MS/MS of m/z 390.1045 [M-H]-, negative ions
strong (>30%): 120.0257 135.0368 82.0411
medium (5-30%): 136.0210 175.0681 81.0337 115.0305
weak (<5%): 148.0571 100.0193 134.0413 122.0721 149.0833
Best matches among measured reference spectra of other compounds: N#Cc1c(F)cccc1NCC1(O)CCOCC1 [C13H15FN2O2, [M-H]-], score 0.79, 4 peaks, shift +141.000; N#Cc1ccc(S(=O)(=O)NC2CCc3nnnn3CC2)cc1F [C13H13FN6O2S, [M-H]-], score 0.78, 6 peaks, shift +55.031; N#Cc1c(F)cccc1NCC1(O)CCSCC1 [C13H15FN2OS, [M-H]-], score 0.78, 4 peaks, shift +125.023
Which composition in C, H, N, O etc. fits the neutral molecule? C17H18FN5O3S
From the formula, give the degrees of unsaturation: 11
Please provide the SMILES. CCn1nccc1N1CCCC(NS(=O)(=O)c2cccc(F)c2C#N)C1=O
MS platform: Bruker timsTOF Pro 2
Which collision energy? 60 eV
Collision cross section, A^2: 183.1
